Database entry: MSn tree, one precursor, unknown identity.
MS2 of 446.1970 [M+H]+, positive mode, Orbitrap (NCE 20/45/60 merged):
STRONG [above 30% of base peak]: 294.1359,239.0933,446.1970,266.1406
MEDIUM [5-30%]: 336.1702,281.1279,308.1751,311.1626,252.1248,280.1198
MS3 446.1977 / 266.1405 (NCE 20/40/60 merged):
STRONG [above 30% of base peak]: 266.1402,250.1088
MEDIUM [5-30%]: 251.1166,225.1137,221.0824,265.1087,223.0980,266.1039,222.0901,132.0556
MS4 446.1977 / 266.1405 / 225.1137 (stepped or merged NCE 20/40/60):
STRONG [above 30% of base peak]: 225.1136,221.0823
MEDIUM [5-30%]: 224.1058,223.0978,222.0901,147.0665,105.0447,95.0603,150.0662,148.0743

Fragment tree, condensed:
C20H28N7O3S+, minus C5H12N2O3S gives C15H16N5+, minus C2H3N gives C13H13N4+
Question: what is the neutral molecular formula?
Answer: C20H27N7O3S
Question: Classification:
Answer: Piperazines
Question: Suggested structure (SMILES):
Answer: C1CN(S(=O)(=O)CC)CCN1c1ccc(Nc2ncc(C(N)=O)c(NC3CC3)n2)cc1
Question: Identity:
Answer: Cerdulatinib
